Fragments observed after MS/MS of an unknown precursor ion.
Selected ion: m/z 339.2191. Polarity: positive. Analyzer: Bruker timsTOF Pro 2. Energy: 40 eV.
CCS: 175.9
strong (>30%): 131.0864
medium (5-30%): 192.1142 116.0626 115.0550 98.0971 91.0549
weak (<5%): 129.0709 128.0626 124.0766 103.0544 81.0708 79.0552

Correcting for [M+H]+, the parent compound comes out at 339.2191 - 1.0073 = 338.2118 Da.
24 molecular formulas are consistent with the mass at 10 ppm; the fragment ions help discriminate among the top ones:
C17H27FN4O2 +0.1 ppm, 99%
C20H26N4O +3.4 ppm, 99%
C17H30N4OS -6.5 ppm, 99%
Coverage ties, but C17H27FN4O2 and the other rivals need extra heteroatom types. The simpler C20H26N4O is right (+3.4 ppm; RDBE 10).
Annotated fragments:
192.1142 C10H14N3O+, loss of C10H13N
131.0864 C10H11+, loss of C10H16N4O
129.0709 C10H9+, loss of C10H18N4O
116.0626 C9H8+, loss of C11H19N4O
115.0550 C9H7+, loss of C11H20N4O
98.0971 C6H12N+, loss of C14H15N3O
91.0549 C7H7+, loss of C13H20N4O; benzyl/tropylium
Fragment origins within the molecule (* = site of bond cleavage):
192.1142 *C(=O)N1CCC(Cn2cccn2)CC1
131.0864 *Cc1ccc(C2CC2)cc1
129.0709 *Cc1ccc(C2CC2)cc1
116.0626 *c1ccc(C2CC2)cc1
Our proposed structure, O=C(NCc1ccc(C2CC2)cc1)N1CCC(Cn2cccn2)CC1, matches the formula C20H26N4O.
